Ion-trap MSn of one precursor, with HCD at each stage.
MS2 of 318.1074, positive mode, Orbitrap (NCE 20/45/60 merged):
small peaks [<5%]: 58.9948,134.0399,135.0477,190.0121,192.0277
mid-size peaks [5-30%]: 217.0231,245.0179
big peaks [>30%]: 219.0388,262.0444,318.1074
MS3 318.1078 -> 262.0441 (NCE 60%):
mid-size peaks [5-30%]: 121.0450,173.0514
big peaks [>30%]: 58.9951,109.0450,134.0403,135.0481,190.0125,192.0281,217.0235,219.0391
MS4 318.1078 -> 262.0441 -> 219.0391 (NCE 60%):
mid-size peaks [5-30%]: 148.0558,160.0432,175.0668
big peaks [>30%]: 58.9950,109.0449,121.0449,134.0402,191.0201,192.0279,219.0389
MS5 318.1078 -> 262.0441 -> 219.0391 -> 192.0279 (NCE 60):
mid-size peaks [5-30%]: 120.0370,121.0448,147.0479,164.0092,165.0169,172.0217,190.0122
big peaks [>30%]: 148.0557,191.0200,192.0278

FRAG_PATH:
C16H17FN3OS+ -(C4H8)-> C12H9FN3OS+ -(CHNO)-> C11H8FN2S+ -(CHN)-> C10H7FNS+
Adduct	[M+H]+
Formula	C16H16FN3OS
Smiles	CC(C)(C)NC(=O)c1csc2nc(-c3ccc(F)cc3)cn12
